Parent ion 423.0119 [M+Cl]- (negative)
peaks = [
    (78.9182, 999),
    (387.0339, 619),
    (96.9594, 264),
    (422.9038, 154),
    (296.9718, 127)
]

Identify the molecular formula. C18H17BrN2O3. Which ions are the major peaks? 387.0339 C18H16BrN2O3-, 78.9182 Br-. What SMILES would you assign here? O=C(Nc1ccc2c(c1)N(C(=O)C1CC1)CCC2)c1ccc(Br)o1. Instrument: Orbitrap ID-X. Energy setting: merged NCE 15/20/60.
